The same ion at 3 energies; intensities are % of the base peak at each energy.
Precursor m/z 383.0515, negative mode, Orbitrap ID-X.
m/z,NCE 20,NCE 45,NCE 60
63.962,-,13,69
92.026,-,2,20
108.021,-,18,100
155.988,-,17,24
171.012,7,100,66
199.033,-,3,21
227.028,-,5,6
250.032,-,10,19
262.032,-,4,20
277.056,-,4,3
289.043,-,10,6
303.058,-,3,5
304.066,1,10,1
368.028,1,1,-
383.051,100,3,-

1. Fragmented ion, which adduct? [M-H]-
2. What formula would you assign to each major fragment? 199.033 C11H7N2S-; 171.012 C7H7O3S-; 155.988 C6H4O3S-; 92.026 C6H4O-; 63.962 O2S-
3. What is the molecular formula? C19H16N2O3S2
4. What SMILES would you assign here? c1cc(S(=O)(=O)Nc2cc(-c3csc(C#N)c3)ccc2C)ccc1OC
